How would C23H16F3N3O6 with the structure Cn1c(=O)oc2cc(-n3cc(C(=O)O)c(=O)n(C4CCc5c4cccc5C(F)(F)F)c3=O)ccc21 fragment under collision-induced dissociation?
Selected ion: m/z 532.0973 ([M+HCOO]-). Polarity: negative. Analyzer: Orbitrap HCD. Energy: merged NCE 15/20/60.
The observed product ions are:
144.033;2
172.027;18
173.011;3
187.051;4
200.022;48
215.046;100
398.111;2
442.101;20 [C22H15F3N3O4-]
486.090;2 [C23H15F3N3O6-]
